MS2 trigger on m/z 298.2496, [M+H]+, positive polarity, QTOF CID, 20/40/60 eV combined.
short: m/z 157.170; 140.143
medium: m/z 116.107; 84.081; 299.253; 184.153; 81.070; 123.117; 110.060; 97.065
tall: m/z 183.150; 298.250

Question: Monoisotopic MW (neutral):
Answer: 297.2416
Question: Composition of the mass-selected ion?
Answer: C16H32N3O2+
Question: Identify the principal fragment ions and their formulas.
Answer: 183.150 C10H19N2O+, 123.117 C9H15+, 116.107 C6H14NO+, 84.081 C5H10N+, 81.070 C6H9+
Question: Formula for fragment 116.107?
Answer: C6H14NO+
Question: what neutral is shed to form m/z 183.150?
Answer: C6H13NO
Question: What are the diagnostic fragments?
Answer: 84.081 = tetrahydropyridinium (piperidine type)
Question: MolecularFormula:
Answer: C16H31N3O2
Question: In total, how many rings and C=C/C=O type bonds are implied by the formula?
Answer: 3
Question: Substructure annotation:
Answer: secondary amine; urea; piperidine
Question: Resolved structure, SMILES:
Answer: CC1(C)CC(NC(=O)NCCC2CCCO2)CC(C)(C)N1
